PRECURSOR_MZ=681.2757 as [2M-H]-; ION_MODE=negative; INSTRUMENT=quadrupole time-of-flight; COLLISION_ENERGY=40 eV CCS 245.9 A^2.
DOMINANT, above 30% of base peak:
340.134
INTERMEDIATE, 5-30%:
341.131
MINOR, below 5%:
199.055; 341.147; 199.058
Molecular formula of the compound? C15H23N3O4S
Top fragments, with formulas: 340.134 C15H22N3O4S-, 199.055 C8H11N2O2S-
Translate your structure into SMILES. Cc1cc(S(N)(=O)=O)cc(NC(=O)CN2CCC(O)CC2)c1C
